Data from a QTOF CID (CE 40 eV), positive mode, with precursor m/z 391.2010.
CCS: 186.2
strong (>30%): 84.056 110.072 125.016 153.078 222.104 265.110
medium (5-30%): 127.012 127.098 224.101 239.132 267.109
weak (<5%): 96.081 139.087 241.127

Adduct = [M+H]+
Candidate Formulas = C19H27ClN6O (+0.6 ppm), C19H35ClN2S2 (+1.8 ppm), C11H28ClFN8O4 (+8.0 ppm); 84 CHNOPSFCl formulas within 10 ppm
Formula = C19H27ClN6O
Fragments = 265.110 C14H18ClN2O+; 239.132 C13H20ClN2+; 222.104 C13H17ClN+; 153.078 C6H9N4O+; 127.098 C5H11N4+; 125.016 C7H6Cl+; 110.072 C5H8N3+; 84.056 C3H6N3+
Groups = tertiary amine; urea; benzene ring; piperidine; aryl chloride
Smiles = CC(NC(=O)NCC1CCN(Cc2ccccc2Cl)CC1)c1nncn1C
